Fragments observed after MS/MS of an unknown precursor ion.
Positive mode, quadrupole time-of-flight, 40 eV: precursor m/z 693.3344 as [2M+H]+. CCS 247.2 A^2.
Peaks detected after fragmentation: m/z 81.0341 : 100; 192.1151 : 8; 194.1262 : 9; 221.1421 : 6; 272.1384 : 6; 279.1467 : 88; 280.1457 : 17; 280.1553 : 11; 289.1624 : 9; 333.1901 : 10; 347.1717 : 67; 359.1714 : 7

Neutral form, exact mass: 346.1641
Best-fit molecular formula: C17H22N4O4
Degree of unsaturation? 9
Functional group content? amide, pyrrolidine, furan
Suggested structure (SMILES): Cn1c(C2C(C3CC3)CCN2C(=O)COCc2ccco2)n[nH]c1=O
Which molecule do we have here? 3-(3-cyclopropyl-1-{2-[(furan-2-yl)methoxy]acetyl}pyrrolidin-2-yl)-4-methyl-4,5-dihydro-1H-1,2,4-triazol-5-one
